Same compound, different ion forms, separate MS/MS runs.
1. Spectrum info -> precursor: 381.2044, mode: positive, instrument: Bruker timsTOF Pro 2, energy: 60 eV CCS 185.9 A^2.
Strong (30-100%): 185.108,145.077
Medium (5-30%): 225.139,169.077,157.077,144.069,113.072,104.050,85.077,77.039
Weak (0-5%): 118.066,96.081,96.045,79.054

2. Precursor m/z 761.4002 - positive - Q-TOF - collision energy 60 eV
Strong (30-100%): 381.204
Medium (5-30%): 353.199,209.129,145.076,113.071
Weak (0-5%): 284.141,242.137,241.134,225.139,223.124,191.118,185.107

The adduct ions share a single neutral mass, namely 380.1971 from 381.2044 as [M+H]+; 380.1965 from 761.4002 as [2M+H]+.
FORMULA: C20H24N6O2
FRAGMENTS: from the [2M+H]+ precursor, 381.204 C20H25N6O2+, 284.141 C16H18N3O2+, 145.076 C9H9N2+
SMILES: OC1CC(Cn2ccnc2-c2ccccc2)CC1NC(=O)Cc1cnnn1C
